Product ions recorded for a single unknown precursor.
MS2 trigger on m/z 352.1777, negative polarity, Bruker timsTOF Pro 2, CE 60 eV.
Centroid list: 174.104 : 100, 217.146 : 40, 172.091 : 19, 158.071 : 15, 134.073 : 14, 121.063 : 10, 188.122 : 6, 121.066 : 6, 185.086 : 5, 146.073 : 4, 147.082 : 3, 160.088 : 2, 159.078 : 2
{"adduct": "[M-H]-", "neutral_mass": "353.1852", "formula": "C19H23N5O2", "smiles": "O=C(c1ncoc1C1CC1)N1CC(c2nc(C3CC3)n[nH]2)C(C2CC2)C1"}
